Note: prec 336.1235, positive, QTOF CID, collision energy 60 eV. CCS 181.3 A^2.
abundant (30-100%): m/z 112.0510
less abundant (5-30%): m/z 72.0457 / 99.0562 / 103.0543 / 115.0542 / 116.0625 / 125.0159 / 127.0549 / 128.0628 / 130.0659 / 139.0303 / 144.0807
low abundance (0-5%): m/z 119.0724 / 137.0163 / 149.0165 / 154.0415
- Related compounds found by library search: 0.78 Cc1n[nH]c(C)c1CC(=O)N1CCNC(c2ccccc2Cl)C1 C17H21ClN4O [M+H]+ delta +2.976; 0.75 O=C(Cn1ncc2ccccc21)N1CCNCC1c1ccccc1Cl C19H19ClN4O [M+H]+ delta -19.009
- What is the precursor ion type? [M+H]+
- what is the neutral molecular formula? C15H18ClN5O2
- Detected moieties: amide, secondary amine, benzene ring, piperazine, aryl chloride
- Any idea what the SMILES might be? Cn1cnn(CC(=O)N2CCNCC2c2cccc(Cl)c2)c1=O
